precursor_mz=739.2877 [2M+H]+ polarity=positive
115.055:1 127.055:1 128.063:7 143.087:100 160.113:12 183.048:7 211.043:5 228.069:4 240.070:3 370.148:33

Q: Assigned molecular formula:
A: C21H23NO3S
Q: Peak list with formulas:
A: 370.148 C21H24NO3S+; 183.048 C9H11O2S+; 160.113 C11H14N+; 143.087 C11H11+; 128.063 C10H8+
Q: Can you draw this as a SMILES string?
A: C(C)S(=O)(=O)c1cccc(CC(=O)N2CC3CCC2c2ccccc23)c1
Q: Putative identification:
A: 1-[(1S,8S)-9-azatricyclo[6.2.2.0,2,7]dodeca-2,4,6-trien-9-yl]-2-[3-(ethanesulfonyl)phenyl]ethan-1-one
Q: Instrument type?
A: Bruker timsTOF Pro 2
Q: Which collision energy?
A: 60 eV
Q: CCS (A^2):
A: 260.4
